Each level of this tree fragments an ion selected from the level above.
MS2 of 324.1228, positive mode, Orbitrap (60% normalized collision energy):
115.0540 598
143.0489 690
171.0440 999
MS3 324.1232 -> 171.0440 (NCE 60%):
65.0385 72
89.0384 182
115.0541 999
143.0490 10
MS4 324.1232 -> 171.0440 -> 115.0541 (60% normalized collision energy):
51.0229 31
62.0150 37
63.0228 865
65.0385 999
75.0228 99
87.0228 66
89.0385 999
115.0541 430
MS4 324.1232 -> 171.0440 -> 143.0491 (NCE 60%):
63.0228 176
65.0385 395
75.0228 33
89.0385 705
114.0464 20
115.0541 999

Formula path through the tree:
C19H18NO4+ -(C8H11NO2)-> C11H7O2+ -(C2O2)-> C9H7+
C19H18NO4+ -(C8H11NO2)-> C11H7O2+ -(CO)-> C10H7O+
Adduct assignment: [M+H]+. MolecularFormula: C19H17NO4. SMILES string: COc1ccc(NC(=O)C2=Cc3ccccc3OC=C2)c(OC)c1. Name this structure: N-(2,4-dimethoxyphenyl)-1-benzoxepine-4-carboxamide.
